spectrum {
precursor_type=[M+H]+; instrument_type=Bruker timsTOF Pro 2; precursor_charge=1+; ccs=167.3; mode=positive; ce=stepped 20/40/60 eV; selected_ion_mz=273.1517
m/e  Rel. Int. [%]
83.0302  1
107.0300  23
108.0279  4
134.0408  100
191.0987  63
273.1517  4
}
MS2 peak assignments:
191.0987 C11H12FN2+; 134.0408 C8H5FN+; 107.0300 C7H4F+
Which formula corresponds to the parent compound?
C15H17FN4
Ring/double-bond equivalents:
9
Elucidated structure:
Cc1cnn(CC(C)NCc2ccc(C#N)cc2F)c1
Identify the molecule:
3-fluoro-4-({[1-(4-methyl-1H-pyrazol-1-yl)propan-2-yl]amino}methyl)benzonitrile
